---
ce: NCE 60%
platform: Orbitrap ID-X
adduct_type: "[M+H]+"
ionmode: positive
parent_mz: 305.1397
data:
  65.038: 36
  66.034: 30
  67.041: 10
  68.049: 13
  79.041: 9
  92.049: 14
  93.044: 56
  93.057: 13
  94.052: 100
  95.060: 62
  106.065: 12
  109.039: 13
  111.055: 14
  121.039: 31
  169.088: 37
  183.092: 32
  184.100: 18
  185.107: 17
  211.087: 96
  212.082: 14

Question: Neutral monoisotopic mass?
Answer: 304.1324
Question: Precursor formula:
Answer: C18H17N4O+
Question: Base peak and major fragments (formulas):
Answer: 211.087 C13H11N2O+, 184.100 C12H12N2+, 183.092 C12H11N2+, 169.088 C12H11N+, 121.039 C6H5N2O+, 95.060 C5H7N2+, 94.052 C5H6N2+, 93.044 C5H5N2+
Question: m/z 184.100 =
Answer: C12H12N2+
Question: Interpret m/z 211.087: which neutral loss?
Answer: C5H6N2
Question: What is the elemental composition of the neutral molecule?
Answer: C18H16N4O
Question: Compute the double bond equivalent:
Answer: 13
Question: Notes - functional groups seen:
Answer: amide, benzene ring, pyridine
Question: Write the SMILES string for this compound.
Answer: Cc1nnccc1C(=O)Nc1ccc(Cc2ccncc2)cc1
